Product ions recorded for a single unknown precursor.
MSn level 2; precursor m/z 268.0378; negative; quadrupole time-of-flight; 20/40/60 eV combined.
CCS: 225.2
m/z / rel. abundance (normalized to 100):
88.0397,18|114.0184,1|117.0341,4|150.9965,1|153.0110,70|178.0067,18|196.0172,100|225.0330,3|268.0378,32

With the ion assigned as [M-H]-, the free molecule has mass 268.0378 + 1.0073 = 269.0451.
31 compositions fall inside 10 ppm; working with C12H12ClNO4 (-1.5 ppm; RDBE 7).
Annotated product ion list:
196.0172 C9H7ClNO2-, loss of C3H4O2
178.0067 C9H5ClNO-, loss of C3H6O3
153.0110 C8H6ClO-, loss of C4H5NO3
117.0341 C8H5O-, loss of C4H6ClNO3
88.0397 C3H6NO2-, loss of C9H5ClO2
Cleavage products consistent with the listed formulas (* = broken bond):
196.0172 *NC(=O)C1Cc2cc(Cl)ccc2O1
153.0110 *C1Cc2cc(Cl)ccc2O1
117.0341 *c1ccc2c(c1)CC(*)O2
88.0397 *NCCC(=O)O
Annotated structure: 3-[(5-chloro-2,3-dihydro-1-benzofuran-2-yl)formamido]propanoic acid (C12H12ClNO4), O=C(O)CCNC(=O)C1Cc2cc(Cl)ccc2O1
